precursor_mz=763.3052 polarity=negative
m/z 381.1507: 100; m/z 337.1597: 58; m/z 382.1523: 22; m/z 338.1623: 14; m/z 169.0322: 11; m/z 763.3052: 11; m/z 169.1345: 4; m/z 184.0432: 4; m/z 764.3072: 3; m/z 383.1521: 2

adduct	[2M-H]-
formula	C18H26N2O5S
groups	carboxylic acid; amide; sulfonamide; benzene ring; piperidine
smiles	Cc1ccc(S(=O)(=O)N2CCCC(NC(=O)C(C)C)C2)c(C)c1C(=O)O
instrument	Bruker timsTOF Pro 2
collision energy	20/40/60 eV combined
ccs	262.4
